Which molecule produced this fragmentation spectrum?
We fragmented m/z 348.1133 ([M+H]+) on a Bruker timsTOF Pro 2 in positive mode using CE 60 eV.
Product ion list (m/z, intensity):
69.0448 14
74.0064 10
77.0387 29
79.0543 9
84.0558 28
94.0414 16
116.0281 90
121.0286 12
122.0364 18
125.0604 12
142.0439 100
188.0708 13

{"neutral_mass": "347.1052", "diagnostic_ions": "77.0387 = phenyl", "formula": "C15H17N5O3S", "rdbe": "10", "name": "3-(3,4-dimethoxyphenyl)-5-{1-[(4-methyl-4H-1,2,4-triazol-3-yl)sulfanyl]ethyl}-1,2,4-oxadiazole", "smiles": "COc1ccc(-c2noc(C(C)Sc3nncn3C)n2)cc1OC"}
